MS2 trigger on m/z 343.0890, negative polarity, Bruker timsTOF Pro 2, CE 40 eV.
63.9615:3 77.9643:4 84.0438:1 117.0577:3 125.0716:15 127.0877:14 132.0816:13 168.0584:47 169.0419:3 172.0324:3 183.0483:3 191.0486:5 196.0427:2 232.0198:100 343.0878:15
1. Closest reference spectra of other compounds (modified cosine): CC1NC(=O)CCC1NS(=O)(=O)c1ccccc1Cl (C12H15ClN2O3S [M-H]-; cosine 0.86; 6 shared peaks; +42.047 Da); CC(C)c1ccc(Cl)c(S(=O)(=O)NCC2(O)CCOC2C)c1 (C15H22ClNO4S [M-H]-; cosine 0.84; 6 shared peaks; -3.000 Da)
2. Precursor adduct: [M-H]-
3. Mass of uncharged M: 344.0961
4. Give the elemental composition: C15H21ClN2O3S
5. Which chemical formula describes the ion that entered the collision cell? C15H20ClN2O3S-
6. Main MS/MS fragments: 232.0198 C9H11ClNO2S-, 127.0877 C6H11N2O-, 125.0716 C6H9N2O-, 77.9643 NO2S-, 63.9615 O2S-
7. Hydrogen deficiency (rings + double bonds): 6
8. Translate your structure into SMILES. CC(C)c1ccc(Cl)c(S(=O)(=O)NC2CCC(=O)N(C)C2)c1
9. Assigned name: 2-chloro-N-(1-methyl-6-oxopiperidin-3-yl)-5-(propan-2-yl)benzene-1-sulfonamide
